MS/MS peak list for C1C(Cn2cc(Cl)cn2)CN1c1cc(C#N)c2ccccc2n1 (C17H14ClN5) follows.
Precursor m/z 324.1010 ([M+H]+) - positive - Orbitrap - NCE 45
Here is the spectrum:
115.006 51
119.061 23
128.026 24
143.037 42
155.037 248
171.055 48
182.071 999
207.079 50
222.103 981
324.102 54
